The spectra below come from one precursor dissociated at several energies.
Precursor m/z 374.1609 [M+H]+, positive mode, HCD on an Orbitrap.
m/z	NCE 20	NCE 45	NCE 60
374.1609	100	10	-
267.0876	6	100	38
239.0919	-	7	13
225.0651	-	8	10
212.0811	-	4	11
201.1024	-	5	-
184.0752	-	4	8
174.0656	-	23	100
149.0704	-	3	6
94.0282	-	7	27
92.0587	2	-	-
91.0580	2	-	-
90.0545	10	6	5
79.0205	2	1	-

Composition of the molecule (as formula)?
C21H19N5O2
Elucidated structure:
Cc1ccc2oc(Nc3ncc(C(=O)Nc4ccccc4C)c(C)n3)nc2c1
